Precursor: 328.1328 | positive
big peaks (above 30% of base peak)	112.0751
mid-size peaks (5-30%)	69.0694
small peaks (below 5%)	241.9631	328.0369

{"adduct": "[M+H]+", "neutral_mass": "327.1253", "candidate_formulas": "C14H21N3O4S (+0.8 ppm), C9H22ClN7O2S (+3.4 ppm), C13H26ClNO4S (-4.8 ppm); 27 CHNOPSFCl formulas within 5 ppm", "formula": "C14H21N3O4S", "precursor_ion": "C14H22N3O4S+", "smiles": "CN(C)S(=O)(=O)Nc1cccc(OC(=O)N2CCCCC2)c1", "instrument": "Orbitrap ID-X", "collision_energy": "NCE 30%"}
